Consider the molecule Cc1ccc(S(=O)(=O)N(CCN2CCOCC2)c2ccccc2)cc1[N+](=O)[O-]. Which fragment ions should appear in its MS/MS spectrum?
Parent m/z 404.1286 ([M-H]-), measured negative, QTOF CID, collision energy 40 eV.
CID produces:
#m/z, INTENSITY
90.036, 4
106.028, 3
107.035, 3
118.030, 100
134.021, 3
134.024, 17
134.029, 3
135.033, 71
198.994, 3
198.996, 9
Ion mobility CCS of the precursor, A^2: 193.2
